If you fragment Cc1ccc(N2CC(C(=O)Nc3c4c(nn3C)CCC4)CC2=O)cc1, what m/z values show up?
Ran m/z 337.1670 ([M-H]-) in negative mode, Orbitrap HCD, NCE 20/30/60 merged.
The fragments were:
strong (>30%): 218.0933 [C11H12N3O2-] 190.0976 [C10H12N3O-] 337.1668 [C19H21N4O2-]
medium (5-30%): 136.0872 [C7H10N3-] 160.0758 [C10H10NO-] 174.1027 [C10H12N3-]
